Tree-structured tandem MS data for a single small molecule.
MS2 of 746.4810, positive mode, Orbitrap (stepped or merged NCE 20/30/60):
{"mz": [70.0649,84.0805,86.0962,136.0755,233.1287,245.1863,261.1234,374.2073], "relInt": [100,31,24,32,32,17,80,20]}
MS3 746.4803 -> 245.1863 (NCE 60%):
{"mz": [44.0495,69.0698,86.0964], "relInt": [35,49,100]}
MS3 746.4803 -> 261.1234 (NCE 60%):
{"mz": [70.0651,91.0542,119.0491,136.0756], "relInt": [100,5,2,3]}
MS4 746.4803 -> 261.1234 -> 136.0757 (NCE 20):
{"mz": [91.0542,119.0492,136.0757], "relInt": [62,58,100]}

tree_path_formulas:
C38H64N7O8+ -(C26H39N5O5)-> C12H25N2O3+
C38H64N7O8+ -(C24H47N5O5)-> C14H17N2O3+ -(C6H7NO2)-> C8H10NO+
What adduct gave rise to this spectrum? [M+H]+. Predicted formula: C38H63N7O8. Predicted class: Amino acids, peptides, and analogues. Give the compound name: Neuromedin N. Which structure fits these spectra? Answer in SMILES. NCCCCC(N)C(=O)NC(C(=O)N1CCCC1C(=O)NC(Cc1ccc(O)cc1)C(=O)NC(C(=O)NC(CC(C)C)C(=O)O)C(C)CC)C(C)CC.
